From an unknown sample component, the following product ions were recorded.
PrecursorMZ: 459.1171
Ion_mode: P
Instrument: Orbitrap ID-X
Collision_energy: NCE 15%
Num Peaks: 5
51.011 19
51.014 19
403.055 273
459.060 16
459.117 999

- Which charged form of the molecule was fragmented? [M+H]+
- So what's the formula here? C21H22N4O4S2
- Which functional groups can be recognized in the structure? sulfone; alcohol; aniline nitrogen; benzene ring; thiazole; pyrimidine
- Deduced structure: CC(C)(C)S(=O)(=O)c1cc2c(Nc3ccc4scnc4c3)ncnc2cc1OCCO
- Name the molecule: RIP2 kinase inhibitor 1
